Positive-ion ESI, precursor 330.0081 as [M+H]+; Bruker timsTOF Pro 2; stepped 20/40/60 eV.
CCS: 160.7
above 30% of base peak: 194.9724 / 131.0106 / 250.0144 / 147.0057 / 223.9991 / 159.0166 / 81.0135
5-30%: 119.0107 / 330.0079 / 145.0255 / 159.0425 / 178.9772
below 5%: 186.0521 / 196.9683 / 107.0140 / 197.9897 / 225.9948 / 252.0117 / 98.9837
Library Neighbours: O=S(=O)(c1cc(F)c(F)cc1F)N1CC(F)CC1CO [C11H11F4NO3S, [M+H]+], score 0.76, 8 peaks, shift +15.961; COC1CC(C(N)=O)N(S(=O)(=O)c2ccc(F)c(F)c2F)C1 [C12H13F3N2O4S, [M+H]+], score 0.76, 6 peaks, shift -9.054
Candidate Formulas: C9H8F4N3O2PS (-0.8 ppm), C10H10F3NO4S2 (+1.5 ppm), C6H15ClF2N3O2PS2 (+2.5 ppm), C9H13Cl2F4NOS (-6.9 ppm); 87 CHNOPSFCl formulas within 10 ppm
Formula: C10H10F3NO4S2
Fragments: 250.0144 C9H7F3NO2S+; 194.9724 C6H2F3O2S+; 131.0106 C6H2F3+
Smiles: CS(=O)(=O)C1CN(S(=O)(=O)c2ccc(F)c(F)c2F)C1
